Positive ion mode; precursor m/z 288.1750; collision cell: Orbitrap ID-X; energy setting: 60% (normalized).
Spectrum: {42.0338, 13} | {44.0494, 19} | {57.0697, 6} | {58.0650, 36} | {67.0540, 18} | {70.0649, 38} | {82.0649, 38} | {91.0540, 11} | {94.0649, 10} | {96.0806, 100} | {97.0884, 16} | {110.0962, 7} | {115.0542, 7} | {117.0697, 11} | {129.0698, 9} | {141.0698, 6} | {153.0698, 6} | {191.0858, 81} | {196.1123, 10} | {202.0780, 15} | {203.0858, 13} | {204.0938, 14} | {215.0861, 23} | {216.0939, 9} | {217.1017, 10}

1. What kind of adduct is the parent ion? [M+H]+
2. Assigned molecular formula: C21H21N
3. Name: Cyproheptadine
4. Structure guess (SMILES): CN1CCC(=C2c3ccccc3C=Cc3ccccc32)CC1
